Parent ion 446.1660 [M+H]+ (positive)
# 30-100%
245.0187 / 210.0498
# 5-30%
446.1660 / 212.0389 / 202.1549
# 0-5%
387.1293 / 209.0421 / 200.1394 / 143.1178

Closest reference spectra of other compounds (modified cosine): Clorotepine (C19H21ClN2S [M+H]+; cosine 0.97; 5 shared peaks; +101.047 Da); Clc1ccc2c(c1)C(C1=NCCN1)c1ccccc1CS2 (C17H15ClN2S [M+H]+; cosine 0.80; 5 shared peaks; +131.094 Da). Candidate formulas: C23H28ClN3O2S (-0.8 ppm), C32H19N3 (+1.9 ppm), C24H23N5O2S (+3.3 ppm), C19H26F6NO2P (-4.1 ppm); 103 CHNOPSFCl formulas within 5 ppm. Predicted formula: C23H28ClN3O2S. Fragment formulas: 245.0187 C14H10ClS+, 212.0389 C14H9Cl+, 210.0498 C14H10S+, 202.1549 C9H20N3O2+. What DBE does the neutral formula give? 11. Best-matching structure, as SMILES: NC(=O)CCN1CCN(CCOC2Cc3cc(Cl)ccc3Sc3ccccc32)CC1. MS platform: Orbitrap ID-X. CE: stepped or merged NCE 20/30/60.
